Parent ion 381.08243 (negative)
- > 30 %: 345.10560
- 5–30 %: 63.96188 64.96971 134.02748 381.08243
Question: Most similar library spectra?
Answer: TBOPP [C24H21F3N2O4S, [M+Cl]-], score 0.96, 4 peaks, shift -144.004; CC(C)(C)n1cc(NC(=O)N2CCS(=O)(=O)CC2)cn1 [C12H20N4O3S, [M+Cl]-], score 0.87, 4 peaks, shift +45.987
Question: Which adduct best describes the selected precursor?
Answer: [M+Cl]-
Question: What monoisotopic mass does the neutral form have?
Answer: 346.1133
Question: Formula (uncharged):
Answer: C13H22N4O3S2
Question: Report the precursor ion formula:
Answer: C13H22ClN4O3S2-
Question: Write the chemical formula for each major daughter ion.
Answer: 345.10560 C13H21N4O3S2-, 134.02748 C4H8NO2S-, 64.96971 HO2S-, 63.96188 O2S-
Question: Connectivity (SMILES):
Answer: CSCC(C)(O)CNc1ccc(S(=O)(=O)NCC2CC2)nn1
Question: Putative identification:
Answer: N-(cyclopropylmethyl)-6-{[2-hydroxy-2-methyl-3-(methylsulfanyl)propyl]amino}pyridazine-3-sulfonamide
Question: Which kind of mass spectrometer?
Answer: Orbitrap ID-X
Question: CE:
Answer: merged NCE 15/20/60
